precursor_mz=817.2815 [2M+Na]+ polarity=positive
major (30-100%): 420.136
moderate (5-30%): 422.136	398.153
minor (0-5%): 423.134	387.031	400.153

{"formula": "C21H23N3O3S", "instrument": "Bruker timsTOF Pro 2", "collision_energy": "40 eV", "ccs": "278.8"}
